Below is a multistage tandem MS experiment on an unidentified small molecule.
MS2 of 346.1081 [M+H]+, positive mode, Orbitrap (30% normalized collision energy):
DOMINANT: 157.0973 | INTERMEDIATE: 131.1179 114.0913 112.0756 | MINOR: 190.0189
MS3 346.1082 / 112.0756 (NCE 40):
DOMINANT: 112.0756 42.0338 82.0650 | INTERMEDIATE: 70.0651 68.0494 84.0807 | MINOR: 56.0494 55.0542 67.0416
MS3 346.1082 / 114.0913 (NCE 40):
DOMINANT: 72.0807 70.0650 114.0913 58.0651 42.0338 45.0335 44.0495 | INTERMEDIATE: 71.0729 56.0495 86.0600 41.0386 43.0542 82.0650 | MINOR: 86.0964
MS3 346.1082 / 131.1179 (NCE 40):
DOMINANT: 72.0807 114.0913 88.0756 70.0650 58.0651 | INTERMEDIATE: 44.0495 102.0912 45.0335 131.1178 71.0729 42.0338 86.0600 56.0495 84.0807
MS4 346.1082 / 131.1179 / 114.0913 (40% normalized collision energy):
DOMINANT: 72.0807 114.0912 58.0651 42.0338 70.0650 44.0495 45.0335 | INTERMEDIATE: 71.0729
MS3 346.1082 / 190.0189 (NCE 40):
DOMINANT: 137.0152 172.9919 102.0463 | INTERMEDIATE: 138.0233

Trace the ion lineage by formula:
C15H22Cl2N3O2+, minus C9H12Cl2N2O gives C6H10NO+
C15H22Cl2N3O2+, minus C9H10Cl2N2O gives C6H12NO+
C15H22Cl2N3O2+, minus C9H7Cl2NO gives C6H15N2O+, minus H3N gives C6H12NO+
C15H22Cl2N3O2+, minus C7H12N2O2 gives C8H10Cl2N+
formula	C15H21Cl2N3O2
smiles	CN1CCOC(CNC(=O)NCCc2cc(Cl)cc(Cl)c2)C1
